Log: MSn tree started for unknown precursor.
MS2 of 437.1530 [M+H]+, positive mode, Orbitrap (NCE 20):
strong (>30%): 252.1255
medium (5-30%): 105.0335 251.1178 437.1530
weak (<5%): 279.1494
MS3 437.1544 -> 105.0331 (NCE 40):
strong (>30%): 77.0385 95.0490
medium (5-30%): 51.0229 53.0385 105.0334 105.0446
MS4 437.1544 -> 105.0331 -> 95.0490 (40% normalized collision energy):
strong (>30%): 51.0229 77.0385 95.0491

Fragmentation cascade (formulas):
C24H25N2O4S+ -(C17H20N2O3S)-> C7H5O+
Q: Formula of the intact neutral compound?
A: C24H24N2O4S
Q: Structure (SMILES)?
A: c1ccc(OCCS(=O)(=O)Nc2ccc3c(c2)CCCN3C(=O)c2ccccc2)cc1
